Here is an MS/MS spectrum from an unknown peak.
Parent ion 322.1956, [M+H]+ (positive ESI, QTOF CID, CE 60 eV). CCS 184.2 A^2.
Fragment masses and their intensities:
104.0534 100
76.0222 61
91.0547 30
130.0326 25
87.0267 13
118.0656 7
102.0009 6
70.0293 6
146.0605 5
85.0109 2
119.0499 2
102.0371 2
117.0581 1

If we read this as [M+H]+, the neutral should be 322.1956 - 1.0073 = 321.1883 Da.
How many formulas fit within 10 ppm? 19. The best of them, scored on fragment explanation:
C14H28FN3O2S -0.9 ppm, 82%
C17H27N3OS +2.6 ppm, 100%
C10H24FN9S +7.4 ppm, 94%
C14H31N3OS2 -7.9 ppm, 82%
Most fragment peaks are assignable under C17H27N3OS, so it is kept (+2.6 ppm, RDBE 6).
Subformula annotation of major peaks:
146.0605 C9H8NO+, loss of C8H20N2S
130.0326 C5H8NOS+, loss of C12H20N2
118.0656 C8H8N+, loss of C9H20N2OS
104.0534 C4H10NS+, loss of C13H18N2O
102.0009 C3H4NOS+, loss of C14H24N2
91.0547 C7H7+, loss of C10H21N3OS; benzyl/tropylium
87.0267 C4H7S+, loss of C13H21N3O
76.0222 C2H6NS+, loss of C15H22N2O
70.0293 C3H4NO+, loss of C14H24N2S
So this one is N-({4-[(diethylamino)methyl]phenyl}methyl)thiomorpholine-4-carboxamide, C17H27N3OS, with SMILES CCN(CC)Cc1ccc(CNC(=O)N2CCSCC2)cc1.
